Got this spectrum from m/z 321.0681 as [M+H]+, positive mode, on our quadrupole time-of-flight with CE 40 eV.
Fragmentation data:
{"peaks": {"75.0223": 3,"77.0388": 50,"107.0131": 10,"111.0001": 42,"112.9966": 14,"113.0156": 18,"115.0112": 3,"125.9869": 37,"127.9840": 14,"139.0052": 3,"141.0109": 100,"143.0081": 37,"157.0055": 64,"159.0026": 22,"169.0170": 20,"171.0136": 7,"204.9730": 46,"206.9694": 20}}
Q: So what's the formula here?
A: C12H17ClN2O4S
Q: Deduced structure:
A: CCN(CC(=O)NC)S(=O)(=O)c1ccc(OC)c(Cl)c1
Q: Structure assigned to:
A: 2-(N-ethyl-3-chloro-4-methoxybenzenesulfonamido)-N-methylacetamide
